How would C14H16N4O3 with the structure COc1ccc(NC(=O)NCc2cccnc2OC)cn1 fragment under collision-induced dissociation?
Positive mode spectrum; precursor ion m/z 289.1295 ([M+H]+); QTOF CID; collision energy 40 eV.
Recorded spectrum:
**tall, >30%** 136.0276 / 151.0510
**medium, 5-30%** 92.0508 / 108.0329 / 110.0483 / 119.0250
**short, <5%** 94.0652 / 122.0609 / 125.0720
